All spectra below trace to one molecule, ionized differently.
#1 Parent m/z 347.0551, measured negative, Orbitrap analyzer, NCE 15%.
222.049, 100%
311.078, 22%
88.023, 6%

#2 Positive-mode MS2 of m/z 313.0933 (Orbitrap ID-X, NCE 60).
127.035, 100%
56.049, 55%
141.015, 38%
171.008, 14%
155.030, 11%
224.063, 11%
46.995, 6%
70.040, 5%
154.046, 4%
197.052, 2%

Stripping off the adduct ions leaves 312.0857 from 347.0551 as [M+Cl]-, 312.0860 from 313.0933 as [M+H]+.
What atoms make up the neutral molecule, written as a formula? C13H14F2N4OS
Main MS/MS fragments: from the [M+H]+ precursor, 224.063 C10H8F2N3O+; 155.030 C8H5F2O+; 141.015 C7H3F2O+; 127.035 C7H5F2+; 46.995 CH3S+
Annotation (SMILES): c1cc(F)c(C(O)(Cn2cncn2)C(C)C(N)=S)cc1F
